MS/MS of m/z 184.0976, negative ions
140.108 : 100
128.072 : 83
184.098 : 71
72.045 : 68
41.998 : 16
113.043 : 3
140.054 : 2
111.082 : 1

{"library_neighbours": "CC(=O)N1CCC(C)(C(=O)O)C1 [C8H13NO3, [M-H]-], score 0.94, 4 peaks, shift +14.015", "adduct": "[M-H]-", "neutral_mass": "185.1052", "formula": "C9H15NO3", "fragments": "140.108 C8H14NO-; 128.072 C6H10NO2-; 72.045 C3H6NO-; 41.998 CNO-", "smiles": "CCC(=O)N1CCCC(C(=O)O)C1", "instrument": "Orbitrap ID-X", "collision_energy": "NCE 20/30/60 merged"}
